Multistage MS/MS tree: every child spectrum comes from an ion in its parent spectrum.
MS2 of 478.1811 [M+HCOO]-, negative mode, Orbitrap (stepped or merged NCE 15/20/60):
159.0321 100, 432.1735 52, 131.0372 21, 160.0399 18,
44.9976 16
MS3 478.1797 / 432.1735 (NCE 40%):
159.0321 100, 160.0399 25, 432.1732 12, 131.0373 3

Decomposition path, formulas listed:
C26H28N3O4S-, minus CH2O2 gives C25H26N3O2S-
Question: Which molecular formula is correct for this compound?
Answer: C25H27N3O2S
Question: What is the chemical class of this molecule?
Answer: Organoheterocyclic compounds > Diazinanes > Piperazines
Question: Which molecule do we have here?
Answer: Brexpiprazole
Question: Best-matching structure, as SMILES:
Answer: O=c1ccc2ccc(OCCCCN3CCN(c4cccc5sccc45)CC3)cc2[nH]1
